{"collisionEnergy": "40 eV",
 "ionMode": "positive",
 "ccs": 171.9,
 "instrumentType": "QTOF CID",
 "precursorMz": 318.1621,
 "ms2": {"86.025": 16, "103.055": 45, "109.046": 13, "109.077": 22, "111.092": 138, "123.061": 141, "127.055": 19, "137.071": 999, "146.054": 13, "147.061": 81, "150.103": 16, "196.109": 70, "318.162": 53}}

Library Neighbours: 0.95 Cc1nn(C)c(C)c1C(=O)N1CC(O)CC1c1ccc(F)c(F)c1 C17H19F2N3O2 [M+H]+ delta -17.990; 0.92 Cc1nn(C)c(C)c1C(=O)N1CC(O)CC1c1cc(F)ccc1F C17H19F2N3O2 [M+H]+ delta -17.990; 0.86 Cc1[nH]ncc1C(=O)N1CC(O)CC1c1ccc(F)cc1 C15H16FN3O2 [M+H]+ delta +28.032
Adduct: [M+H]+
Candidate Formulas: C17H20FN3O2 (+2.7 ppm), C14H24ClF4N (+4.7 ppm), C20H19N3O (+6.3 ppm), C14H21F6N (-9.4 ppm), C15H28NO2PS (-9.5 ppm); 31 CHNOPSFCl formulas within 10 ppm
Formula: C17H20FN3O2
Fragments: 196.109 C9H14N3O2+; 147.061 C10H8F+; 137.071 C7H9N2O+; 123.061 C8H8F+; 111.092 C6H11N2+
Smiles: Cc1nn(C)c(C)c1C(=O)N1CC(O)CC1c1ccc(F)cc1
